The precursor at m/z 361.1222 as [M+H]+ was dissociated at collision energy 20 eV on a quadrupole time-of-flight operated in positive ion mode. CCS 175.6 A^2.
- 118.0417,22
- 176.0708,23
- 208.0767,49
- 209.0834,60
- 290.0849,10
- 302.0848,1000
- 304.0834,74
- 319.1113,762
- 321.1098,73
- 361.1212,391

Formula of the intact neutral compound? C18H20N2O4S
What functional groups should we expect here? amide, sulfone, benzene ring
What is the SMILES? O=C(C)NCc1ccc(C(=O)Nc2ccc(S(=O)(=O)CC)cc2)cc1
